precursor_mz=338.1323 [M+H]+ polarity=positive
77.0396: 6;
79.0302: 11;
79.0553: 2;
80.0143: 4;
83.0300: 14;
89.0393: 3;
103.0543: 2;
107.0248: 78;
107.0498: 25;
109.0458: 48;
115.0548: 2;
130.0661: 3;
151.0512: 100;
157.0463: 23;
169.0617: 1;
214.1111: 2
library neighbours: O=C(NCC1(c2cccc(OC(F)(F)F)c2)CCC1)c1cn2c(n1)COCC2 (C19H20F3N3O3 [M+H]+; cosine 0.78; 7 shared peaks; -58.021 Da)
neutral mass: 337.1238
candidate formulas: C8H19ClF3N7O2 (+2.8 ppm), C16H17F2N3O3 (+3.6 ppm), C11H23F3NO5P (-4.7 ppm), C12H23ClF3NO4 (-5.2 ppm); 58 CHNOPSFCl formulas within 10 ppm
formula: C16H17F2N3O3
rdbe: 9
smiles: CN(Cc1cccc(OC(F)F)c1)C(=O)c1cn2c(n1)COCC2
instrument: Bruker timsTOF Pro 2
collision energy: 60 eV
